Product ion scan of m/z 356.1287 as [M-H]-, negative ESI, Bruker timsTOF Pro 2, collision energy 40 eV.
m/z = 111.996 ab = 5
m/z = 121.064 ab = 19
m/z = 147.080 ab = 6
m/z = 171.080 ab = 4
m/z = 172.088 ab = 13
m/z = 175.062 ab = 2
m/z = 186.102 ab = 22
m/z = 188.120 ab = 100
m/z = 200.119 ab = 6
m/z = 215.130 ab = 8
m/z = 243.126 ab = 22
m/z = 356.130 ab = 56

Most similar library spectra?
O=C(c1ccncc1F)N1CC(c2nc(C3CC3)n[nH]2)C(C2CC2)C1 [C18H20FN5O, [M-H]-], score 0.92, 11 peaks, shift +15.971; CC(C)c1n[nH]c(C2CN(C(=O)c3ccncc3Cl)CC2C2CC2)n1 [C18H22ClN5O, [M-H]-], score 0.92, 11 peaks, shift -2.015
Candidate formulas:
C18H20ClN5O (+0.9 ppm), C13H20FN7O2S (-6.6 ppm), C17H21F2NO5 (-7.8 ppm), C10H21ClFN7O4 (+9.0 ppm), C18H19N3O5 (+9.8 ppm); 71 CHNOPSFCl formulas within 10 ppm
What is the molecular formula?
C18H20ClN5O
Fragment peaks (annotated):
243.126 C13H15N4O-, 188.120 C11H14N3-, 186.102 C11H12N3-
Double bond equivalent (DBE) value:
11
Functional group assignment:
amide, pyridine, pyrrolidine, aryl chloride
2D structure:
O=C(c1ccncc1Cl)N1CC(c2nc(C3CC3)n[nH]2)C(C2CC2)C1
